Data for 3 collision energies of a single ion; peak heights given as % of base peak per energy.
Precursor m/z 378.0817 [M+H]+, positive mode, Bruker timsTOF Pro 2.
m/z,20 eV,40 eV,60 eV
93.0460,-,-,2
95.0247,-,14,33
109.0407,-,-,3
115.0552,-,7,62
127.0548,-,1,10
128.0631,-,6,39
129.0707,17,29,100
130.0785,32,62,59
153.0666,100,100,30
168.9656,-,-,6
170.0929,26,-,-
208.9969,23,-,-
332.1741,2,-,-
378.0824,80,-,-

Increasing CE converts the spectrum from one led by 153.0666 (C7H9N2O2+) to one led by 129.0707 (C10H9+).
Which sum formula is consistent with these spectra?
C17H20BrN3O2
Structure, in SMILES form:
c1cc(C(=O)NC2CC(c3ccc(Br)cc3)C2)nn1CCOC
